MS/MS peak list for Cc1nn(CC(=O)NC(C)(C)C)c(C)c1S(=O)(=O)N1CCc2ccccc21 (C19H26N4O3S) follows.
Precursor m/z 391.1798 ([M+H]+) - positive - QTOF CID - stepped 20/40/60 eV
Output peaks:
109.0767 180 C6H9N2+
118.0657 531 C8H8N+
119.0734 555 C8H9N+
153.0902 206
155.0279 136 C6H7N2OS+
200.0494 110
335.1187 999 C15H19N4O3S+
391.1812 552 C19H27N4O3S+
Ion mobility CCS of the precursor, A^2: 196.4
